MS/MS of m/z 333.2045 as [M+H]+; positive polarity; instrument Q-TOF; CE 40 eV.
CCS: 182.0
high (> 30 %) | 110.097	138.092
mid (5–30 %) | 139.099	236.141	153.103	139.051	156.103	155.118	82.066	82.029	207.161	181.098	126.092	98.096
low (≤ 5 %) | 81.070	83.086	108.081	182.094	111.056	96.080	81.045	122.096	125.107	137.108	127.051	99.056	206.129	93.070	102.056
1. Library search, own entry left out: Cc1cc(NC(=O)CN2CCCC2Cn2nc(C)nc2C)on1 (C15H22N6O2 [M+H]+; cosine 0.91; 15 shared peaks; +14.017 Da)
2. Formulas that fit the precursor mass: C16H24N6O2 (+3.5 ppm), C16H32N2OS2 (+4.9 ppm), C21H26F2O (+6.2 ppm), C18H33ClOS (+9.5 ppm); 25 CHNOPSFCl formulas within 10 ppm
3. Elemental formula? C16H24N6O2
4. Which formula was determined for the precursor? C16H25N6O2+
5. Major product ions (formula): 236.141 C12H18N3O2+; 153.103 C8H13N2O+; 139.099 C6H11N4+; 138.092 C8H12NO+; 110.097 C7H12N+
6. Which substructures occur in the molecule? amide; tertiary amine; piperidine
7. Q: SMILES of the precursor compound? Cc1cc(NC(=O)CN2CCCCC2Cn2nc(C)nc2C)on1
